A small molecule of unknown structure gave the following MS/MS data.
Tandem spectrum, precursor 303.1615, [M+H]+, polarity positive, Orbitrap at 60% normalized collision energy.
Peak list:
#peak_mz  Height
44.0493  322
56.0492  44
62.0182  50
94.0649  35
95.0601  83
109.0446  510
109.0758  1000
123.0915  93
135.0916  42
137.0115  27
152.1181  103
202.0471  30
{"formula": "C16H19FN4O", "smiles": "Cn1ncc2c1CCCN(C(=O)NCc1ccc(F)cc1)C2"}
